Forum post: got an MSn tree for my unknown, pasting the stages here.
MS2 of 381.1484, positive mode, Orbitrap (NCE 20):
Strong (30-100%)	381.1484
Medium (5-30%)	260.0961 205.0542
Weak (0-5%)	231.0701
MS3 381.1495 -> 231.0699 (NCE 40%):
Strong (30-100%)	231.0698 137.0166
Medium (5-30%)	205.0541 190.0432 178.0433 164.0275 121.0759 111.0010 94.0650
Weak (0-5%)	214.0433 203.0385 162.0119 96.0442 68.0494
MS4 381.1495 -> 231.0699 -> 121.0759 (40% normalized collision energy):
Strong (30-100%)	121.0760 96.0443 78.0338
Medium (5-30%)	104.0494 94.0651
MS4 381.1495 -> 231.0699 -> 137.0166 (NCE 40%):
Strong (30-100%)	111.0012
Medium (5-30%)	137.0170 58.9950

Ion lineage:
C19H21N6OS+ -(C8H10N2O)-> C11H11N4S+ -(C4H2N2S)-> C7H9N2+
Which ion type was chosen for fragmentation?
[M+H]+
Molecular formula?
C19H20N6OS
Structure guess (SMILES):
O=C(CN1CCN(c2ccnc(-c3nccs3)n2)CC1)Nc1ccccc1
